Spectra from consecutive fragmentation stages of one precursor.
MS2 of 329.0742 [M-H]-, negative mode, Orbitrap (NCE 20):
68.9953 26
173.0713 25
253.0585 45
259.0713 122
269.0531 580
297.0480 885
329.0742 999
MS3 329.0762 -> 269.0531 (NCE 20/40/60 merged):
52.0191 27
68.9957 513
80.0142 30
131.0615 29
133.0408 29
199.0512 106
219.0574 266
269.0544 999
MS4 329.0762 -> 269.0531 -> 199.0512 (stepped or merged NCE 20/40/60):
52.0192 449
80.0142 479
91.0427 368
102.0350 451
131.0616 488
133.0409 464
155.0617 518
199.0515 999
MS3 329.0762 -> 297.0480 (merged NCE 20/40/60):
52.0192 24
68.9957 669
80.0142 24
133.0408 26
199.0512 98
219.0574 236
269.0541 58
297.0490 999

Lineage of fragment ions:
C14H12F3N2O4- -(C2H4O2)-> C12H8F3N2O2- -(CHF3)-> C11H7N2O2-
C14H12F3N2O4- -(CH4O)-> C13H8F3N2O3-
1. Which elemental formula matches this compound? C14H13F3N2O4
2. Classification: Organoheterocyclic compounds > Azoles > Pyrazoles
3. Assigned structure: c1ccccc1-n1[nH]c(C)c(C(O)(C(=O)OC)C(F)(F)F)c1=O
